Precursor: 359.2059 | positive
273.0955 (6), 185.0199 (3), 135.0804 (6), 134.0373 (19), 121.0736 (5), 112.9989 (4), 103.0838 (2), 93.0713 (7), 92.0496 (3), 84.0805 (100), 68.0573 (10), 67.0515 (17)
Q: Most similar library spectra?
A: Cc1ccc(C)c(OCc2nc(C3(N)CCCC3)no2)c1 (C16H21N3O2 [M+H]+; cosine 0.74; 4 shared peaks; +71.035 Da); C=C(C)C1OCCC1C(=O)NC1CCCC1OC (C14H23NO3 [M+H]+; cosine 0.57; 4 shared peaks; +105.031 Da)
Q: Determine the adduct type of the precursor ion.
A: [M+Na]+
Q: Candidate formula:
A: C17H28N4O3
Q: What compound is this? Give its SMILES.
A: COCCC1(CNC(=O)NC2(c3noc(C)n3)CCCC2)CCC1
Q: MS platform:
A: Bruker timsTOF Pro 2
Q: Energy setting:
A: 60 eV
Q: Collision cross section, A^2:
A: 185.7
